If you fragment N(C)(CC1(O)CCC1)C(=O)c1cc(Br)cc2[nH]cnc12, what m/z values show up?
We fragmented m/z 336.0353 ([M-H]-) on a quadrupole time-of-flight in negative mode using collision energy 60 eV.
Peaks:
**intense** 78.9189, 193.9486
**moderate** 265.9933
**faint** 115.0304, 186.0675, 192.9404, 207.9644, 236.9677, 251.9779
